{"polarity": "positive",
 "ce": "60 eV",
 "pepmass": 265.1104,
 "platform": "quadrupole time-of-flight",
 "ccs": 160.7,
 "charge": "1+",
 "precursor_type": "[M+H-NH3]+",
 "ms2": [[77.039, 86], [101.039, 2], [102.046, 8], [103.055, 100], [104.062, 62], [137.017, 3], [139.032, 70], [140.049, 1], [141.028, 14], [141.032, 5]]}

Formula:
C14H20ClN3O
So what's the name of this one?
4-{[(4-chloro-3-methylphenyl)methyl]amino}piperidine-1-carboxamide
In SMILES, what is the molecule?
Cc1cc(CNC2CCN(C(N)=O)CC2)ccc1Cl
